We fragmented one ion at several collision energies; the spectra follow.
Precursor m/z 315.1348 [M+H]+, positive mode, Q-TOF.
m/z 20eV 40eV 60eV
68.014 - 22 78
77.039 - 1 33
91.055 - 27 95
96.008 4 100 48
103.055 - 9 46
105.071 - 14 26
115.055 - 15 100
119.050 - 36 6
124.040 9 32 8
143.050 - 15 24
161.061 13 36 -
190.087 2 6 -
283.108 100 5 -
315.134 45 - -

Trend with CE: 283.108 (C16H15N2O3+) dominant early, 115.055 (C9H7+) dominant late.
{"fragments": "283.108 C16H15N2O3+; 161.061 C10H9O2+; 143.050 C10H7O+; 124.040 C6H6NO2+; 119.050 C8H7O+; 115.055 C9H7+; 105.071 C8H9+; 103.055 C8H7+", "formula": "C17H18N2O4", "smiles": "CCc1nocc1C(=O)N1CCc2c(cccc2C(=O)OC)C1"}
